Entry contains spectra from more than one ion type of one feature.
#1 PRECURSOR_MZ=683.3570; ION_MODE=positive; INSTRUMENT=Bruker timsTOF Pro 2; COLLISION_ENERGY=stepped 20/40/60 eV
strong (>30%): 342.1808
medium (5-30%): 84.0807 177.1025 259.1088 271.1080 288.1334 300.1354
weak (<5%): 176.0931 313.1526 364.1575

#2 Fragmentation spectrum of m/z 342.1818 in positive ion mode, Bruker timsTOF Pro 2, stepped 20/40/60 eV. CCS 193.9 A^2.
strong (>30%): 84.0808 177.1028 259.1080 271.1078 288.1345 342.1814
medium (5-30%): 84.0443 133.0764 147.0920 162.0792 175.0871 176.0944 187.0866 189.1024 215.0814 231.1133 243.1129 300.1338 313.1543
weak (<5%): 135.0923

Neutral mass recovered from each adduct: 341.1749 from 683.3570 as [2M+H]+, 341.1745 from 342.1818 as [M+H]+.
Which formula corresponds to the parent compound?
C19H23N3O3
Assigned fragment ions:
from the [M+H]+ precursor, 288.1345 C15H18N3O3+; 271.1078 C15H15N2O3+; 259.1080 C14H15N2O3+; 177.1028 C10H13N2O+; 84.0808 C5H10N+
Enter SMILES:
CN1C(=O)CCc2cc(NC(=O)C3CC(=O)N(CC4CC4)C3)ccc21
